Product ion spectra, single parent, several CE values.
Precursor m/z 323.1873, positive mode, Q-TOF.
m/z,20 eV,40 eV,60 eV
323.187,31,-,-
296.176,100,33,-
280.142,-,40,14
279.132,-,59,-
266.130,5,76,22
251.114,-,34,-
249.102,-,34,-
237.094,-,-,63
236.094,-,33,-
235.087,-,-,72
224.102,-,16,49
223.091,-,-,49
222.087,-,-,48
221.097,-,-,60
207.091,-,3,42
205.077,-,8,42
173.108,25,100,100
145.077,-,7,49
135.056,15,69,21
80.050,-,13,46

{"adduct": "[M+H]+", "formula": "C19H22N4O", "smiles": "CCc1ncncc1C(=O)N1CCN(C2CC2)c2c(C)cccc21"}
